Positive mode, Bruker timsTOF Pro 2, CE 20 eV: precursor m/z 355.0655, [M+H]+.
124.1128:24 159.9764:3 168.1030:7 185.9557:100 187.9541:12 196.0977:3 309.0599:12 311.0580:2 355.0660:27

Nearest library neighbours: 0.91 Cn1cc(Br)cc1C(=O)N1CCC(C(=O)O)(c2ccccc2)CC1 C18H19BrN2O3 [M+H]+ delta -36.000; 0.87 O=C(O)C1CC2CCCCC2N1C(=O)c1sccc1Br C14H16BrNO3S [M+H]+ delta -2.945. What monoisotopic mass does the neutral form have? 354.0579. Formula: C15H19BrN2O3. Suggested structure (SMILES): Cn1cc(Br)cc1C(=O)N1C(C(=O)O)CC2CCCCC21.
